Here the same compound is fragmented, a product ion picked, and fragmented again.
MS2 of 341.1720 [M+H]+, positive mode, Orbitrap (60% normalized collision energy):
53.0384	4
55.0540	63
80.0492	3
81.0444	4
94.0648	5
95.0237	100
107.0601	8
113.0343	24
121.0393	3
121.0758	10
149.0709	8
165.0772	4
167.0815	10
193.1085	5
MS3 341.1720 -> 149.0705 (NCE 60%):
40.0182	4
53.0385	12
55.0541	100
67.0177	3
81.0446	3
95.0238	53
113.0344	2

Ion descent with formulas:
C17H21N6O2+ -(C9H12N4O)-> C8H9N2O+
Formula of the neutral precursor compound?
C17H20N6O2
Identify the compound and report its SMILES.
CCn1c(C)cc2[nH]nc(NC(=O)c3ccnn3C3CCC3)c2c1=O
Identity:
1-cyclobutyl-N-{5-ethyl-6-methyl-4-oxo-1H,4H,5H-pyrazolo[4,3-c]pyridin-3-yl}-1H-pyrazole-5-carboxamide
